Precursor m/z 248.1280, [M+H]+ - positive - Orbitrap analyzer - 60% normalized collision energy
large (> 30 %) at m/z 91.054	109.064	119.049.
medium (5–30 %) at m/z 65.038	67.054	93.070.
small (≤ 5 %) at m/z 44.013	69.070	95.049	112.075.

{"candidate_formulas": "C14H17NO3 (-0.5 ppm), C9H18ClN5O (+3.0 ppm), C7H17N7OS (-3.3 ppm), C9H17F4NO2 (+4.8 ppm); 6 CHNOPSFCl formulas within 5 ppm", "formula": "C14H17NO3", "smiles": "c1c(C)cccc1C(=O)NC1CCC(C(=O)O)C1", "name": "3-(3-methylbenzamido)cyclopentane-1-carboxylic acid"}
